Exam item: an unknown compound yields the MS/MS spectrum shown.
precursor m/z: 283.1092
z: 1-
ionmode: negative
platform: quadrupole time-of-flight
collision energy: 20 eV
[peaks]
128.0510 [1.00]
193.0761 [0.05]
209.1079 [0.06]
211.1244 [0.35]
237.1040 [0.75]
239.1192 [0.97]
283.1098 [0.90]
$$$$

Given [M-H]-, one obtains M = 283.1092 + 1.0073 = 284.1165 Da.
Even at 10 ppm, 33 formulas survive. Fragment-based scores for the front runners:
C8H18ClFN6O2 +0.3 ppm, 55%
C7H18FN6O3P +1.0 ppm, 66%
C16H16N2O3 +1.4 ppm, 96%
C10H17N6O2P +5.0 ppm, 62%
Fragment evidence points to C16H16N2O3; deviation +1.4 ppm, 10 rings plus double bonds.
Reading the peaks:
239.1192 C15H15N2O-, loss of carbon dioxide (CO2)
237.1040 C15H13N2O-, loss of formic acid (or H2O + CO) (CH2O2)
211.1244 C14H15N2-, loss of C2O3
209.1079 C14H13N2-, loss of C2H2O3
193.0761 C13H9N2-, loss of C3H6O3
128.0510 C9H6N-, loss of C7H9NO3
The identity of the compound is O=C(O)C1CCCCN1C(=O)c1cccc2ccncc12, formula C16H16N2O3.
